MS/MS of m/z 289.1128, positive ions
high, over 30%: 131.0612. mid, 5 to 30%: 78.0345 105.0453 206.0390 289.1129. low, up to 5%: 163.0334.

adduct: [M+H]+
candidate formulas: C8H15F3N4O4 (+3.4 ppm), C14H16N4OS (+3.6 ppm), C8H18F2N4O3S (-4.3 ppm), C6H12F4N8O (-5.2 ppm), C11H12N8O2 (-9.7 ppm); 36 CHNOPSFCl formulas within 10 ppm
formula: C14H16N4OS
precursor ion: C14H17N4OS+
fragments: 163.0334 C8H7N2S+, 131.0612 C8H7N2+, 105.0453 C6H5N2+
smiles: CC(C)(C)c1nnc(SCc2cn3ccccc3n2)o1
instrument: Bruker timsTOF Pro 2
collision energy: 20/40/60 eV combined
ccs: 169.6
